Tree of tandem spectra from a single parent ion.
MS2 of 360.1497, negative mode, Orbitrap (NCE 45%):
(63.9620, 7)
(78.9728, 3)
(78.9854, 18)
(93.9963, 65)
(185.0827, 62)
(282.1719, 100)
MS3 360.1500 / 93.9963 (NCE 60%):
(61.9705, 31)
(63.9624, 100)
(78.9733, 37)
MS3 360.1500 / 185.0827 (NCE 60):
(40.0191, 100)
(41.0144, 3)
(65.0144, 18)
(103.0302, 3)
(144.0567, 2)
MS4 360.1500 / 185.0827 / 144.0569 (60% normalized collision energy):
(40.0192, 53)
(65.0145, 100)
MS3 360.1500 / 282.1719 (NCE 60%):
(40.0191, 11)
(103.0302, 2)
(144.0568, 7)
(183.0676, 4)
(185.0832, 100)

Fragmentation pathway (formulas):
C17H22N5O2S-, minus C16H18N4 gives CH4NO2S-
C17H22N5O2S-, minus C7H13NO2S gives C10H9N4-, minus C2H3N gives C8H6N3-
C17H22N5O2S-, minus CH2O2S gives C16H20N5-
Question: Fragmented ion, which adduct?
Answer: [M-H]-
Question: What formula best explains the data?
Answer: C17H23N5O2S
Question: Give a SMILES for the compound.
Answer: Cc1nc(NC2CCCC2CNS(C)(=O)=O)cc(-c2ccccn2)n1
